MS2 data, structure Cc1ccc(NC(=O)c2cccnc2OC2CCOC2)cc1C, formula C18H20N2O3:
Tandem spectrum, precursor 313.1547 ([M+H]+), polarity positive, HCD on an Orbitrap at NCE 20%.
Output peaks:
71.049 19 C4H7O+
122.024 19 C6H4NO2+
140.034 44
192.065 10 C10H10NO3+
219.113 9
225.102 79 C14H13N2O+
243.113 100 C14H15N2O2+
313.155 23 C18H21N2O3+
